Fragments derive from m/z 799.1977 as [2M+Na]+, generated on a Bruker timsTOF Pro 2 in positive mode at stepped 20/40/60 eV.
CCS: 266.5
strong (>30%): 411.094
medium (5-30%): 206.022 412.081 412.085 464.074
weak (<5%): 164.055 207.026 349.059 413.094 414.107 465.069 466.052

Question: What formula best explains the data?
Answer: C18H20N4O2S2
Question: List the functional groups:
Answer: amide; thioether; furan; thiophene
Question: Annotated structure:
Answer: n1nc(Cc2cccs2)n(C2CC2)c1SC(C)C(=O)NCc1ccco1
